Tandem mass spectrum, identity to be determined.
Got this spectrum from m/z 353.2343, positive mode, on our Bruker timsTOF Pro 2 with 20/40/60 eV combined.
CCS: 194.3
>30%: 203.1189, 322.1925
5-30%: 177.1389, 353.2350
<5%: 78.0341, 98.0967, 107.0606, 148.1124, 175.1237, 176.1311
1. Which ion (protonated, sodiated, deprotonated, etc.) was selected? [M+H]+
2. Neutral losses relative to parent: CH5N (methylamine) to 322.1925
3. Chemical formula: C21H28N4O
4. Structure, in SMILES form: C(=O)(NCc1ccc(CNC)cc1)c1ccc(N2CCC(C)CC2)nc1
